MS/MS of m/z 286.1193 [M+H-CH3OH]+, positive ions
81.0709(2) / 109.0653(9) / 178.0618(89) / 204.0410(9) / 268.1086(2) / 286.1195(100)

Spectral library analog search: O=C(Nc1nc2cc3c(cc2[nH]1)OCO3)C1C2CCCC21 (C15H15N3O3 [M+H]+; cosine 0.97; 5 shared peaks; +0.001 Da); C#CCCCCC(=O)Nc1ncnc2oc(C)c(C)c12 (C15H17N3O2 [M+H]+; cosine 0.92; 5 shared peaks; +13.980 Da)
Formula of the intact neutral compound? C16H19N3O4
Parent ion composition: C15H16N3O3+
Which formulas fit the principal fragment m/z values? 178.0618 C8H8N3O2+; 109.0653 C7H9O+
Molecular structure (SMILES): COCCn1cc(NC(=O)CCc2ccccc2C(=O)O)cn1
Instrument: Bruker timsTOF Pro 2
CE: 20 eV
CCS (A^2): 171.0
